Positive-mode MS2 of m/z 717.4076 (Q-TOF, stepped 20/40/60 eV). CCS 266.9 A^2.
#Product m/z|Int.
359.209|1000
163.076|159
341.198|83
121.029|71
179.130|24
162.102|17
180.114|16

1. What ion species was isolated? [2M+H]+
2. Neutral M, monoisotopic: 358.2005
3. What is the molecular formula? C19H26N4O3
4. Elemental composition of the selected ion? C38H53N8O6+
5. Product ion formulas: 359.209 C19H27N4O3+; 341.198 C19H25N4O2+; 163.076 C10H11O2+
6. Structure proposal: C1(c2nncn2C)CC(O)C(CNC(=O)c2ccc(OC(C)C)cc2)C1
7. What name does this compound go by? N-{[(1R,2R,4S)-2-hydroxy-4-(4-methyl-4H-1,2,4-triazol-3-yl)cyclopentyl]methyl}-4-(propan-2-yloxy)benzamide
